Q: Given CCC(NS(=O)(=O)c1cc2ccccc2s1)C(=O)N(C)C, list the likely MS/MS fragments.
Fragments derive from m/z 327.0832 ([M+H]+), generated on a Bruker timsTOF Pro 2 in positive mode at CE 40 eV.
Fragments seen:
m/z	RelativeIntensity %	Ion
72.045	4	C3H6NO+
74.060	3	C3H8NO+
89.039	10
108.012	10
121.011	13
133.011	100	C8H5S+
135.008	6
140.984	2
149.006	19
152.983	4	C7H5S2+
165.070	3
180.978	4	C8H5OS2+
193.064	3	C6H13N2O3S+
196.973	30	C8H5O2S2+
198.969	4
Ion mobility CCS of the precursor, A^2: 171.7
